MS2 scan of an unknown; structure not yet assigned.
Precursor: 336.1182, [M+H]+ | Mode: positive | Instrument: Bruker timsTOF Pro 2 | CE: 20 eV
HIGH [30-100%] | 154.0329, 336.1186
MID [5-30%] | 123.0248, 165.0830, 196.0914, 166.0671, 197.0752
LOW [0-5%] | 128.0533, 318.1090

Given [M+H]+, one obtains M = 336.1182 - 1.0073 = 335.1109 Da.
Formula: C16H18FN3O2S, +1.6 ppm, RDBE 9 (one of 68 candidates at 10 ppm).
Taking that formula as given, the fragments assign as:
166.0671 C9H9FNO+, loss of C7H10N2OS
165.0830 C9H10FN2+, loss of C7H9NO2S
123.0248 C7H4FO+, loss of C9H15N3OS
The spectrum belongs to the C16H18FN3O2S compound CC(C)c1ncsc1C(=O)NCCNC(=O)c1ccc(F)cc1.
